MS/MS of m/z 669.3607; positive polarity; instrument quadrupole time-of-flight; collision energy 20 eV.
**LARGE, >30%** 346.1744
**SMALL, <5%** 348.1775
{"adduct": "[2M+Na]+", "formula": "C16H25N3O4", "rdbe": "6"}
